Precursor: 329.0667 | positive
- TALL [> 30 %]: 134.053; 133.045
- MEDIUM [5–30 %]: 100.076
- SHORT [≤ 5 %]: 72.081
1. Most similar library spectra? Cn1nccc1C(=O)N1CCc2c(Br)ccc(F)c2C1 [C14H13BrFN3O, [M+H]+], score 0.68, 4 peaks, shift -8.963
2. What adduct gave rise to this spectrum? [M+H]+
3. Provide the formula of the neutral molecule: C14H18BrFN2O
4. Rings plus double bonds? 6
5. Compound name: 3-[(6-bromo-4-fluoro-2,3-dihydro-1H-inden-1-yl)amino]-2,2-dimethylpropanamide
6. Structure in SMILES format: CC(C)(CNC1CCc2c(F)cc(Br)cc21)C(N)=O
7. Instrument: Bruker timsTOF Pro 2
8. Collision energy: 60 eV
9. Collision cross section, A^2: 169.1
